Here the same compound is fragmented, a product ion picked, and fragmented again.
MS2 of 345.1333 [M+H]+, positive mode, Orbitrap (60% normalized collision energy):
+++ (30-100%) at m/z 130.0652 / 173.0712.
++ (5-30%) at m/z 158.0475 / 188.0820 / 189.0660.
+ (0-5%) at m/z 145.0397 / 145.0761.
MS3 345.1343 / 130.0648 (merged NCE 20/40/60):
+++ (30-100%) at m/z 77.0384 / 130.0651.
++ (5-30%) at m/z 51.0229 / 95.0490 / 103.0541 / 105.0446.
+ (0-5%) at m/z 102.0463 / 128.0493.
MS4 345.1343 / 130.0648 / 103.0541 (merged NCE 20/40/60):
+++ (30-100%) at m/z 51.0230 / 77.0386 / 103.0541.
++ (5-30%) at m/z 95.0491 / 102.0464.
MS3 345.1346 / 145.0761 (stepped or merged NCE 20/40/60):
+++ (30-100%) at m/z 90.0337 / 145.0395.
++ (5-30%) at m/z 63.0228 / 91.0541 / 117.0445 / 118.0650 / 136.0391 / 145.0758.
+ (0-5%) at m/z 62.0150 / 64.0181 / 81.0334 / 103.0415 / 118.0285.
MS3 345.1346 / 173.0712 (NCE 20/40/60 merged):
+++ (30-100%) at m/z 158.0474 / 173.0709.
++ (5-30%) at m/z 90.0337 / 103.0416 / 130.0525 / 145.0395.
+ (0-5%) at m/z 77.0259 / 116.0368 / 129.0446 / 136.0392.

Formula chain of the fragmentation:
C20H17N4O2+, minus C11H9N3O2 gives C9H8N+, minus CHN gives C8H7+
Q: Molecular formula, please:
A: C20H16N4O2
Q: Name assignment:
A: 2-ETHYL-5-{5-[(1H-INDOL-3-YL)METHYL]-1,2,4-OXADIAZOL-3-YL}-1,3-BENZOXAZOLE
Q: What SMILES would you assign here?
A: CCc1nc2cc(-c3noc(Cc4c[nH]c5ccccc45)n3)ccc2o1
